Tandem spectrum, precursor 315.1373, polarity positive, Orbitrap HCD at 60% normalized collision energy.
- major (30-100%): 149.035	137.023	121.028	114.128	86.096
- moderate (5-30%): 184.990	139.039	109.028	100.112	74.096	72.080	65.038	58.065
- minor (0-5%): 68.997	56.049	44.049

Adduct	[M+H]+
Neutral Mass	314.1300
Formula	C14H22N2O4S
Precursor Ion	C14H23N2O4S+
Fragments	121.028 C7H5O2+, 114.128 C7H16N+, 86.096 C5H12N+
Groups	tertiary amine, sulfonamide, benzene ring
Smiles	CCN(CC)C(C)CNS(=O)(=O)c1ccc2c(c1)OCO2
